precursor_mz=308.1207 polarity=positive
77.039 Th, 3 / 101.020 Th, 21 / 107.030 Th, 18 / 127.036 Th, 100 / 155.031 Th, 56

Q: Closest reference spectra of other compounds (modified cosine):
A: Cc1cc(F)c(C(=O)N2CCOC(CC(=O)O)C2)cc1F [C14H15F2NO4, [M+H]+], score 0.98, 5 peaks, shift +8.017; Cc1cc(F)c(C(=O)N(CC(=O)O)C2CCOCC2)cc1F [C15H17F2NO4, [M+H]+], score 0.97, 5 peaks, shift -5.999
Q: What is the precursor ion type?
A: [M+H]+
Q: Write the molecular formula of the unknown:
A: C15H15F2N3O2
Q: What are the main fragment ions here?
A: 155.031 C8H5F2O+; 127.036 C7H5F2+
Q: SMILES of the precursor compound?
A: Cc1noc(C2CCN(C(=O)c3cc(C)c(F)cc3F)C2)n1
Q: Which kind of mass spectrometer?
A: Bruker timsTOF Pro 2
Q: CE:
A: 60 eV
Q: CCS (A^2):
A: 166.8
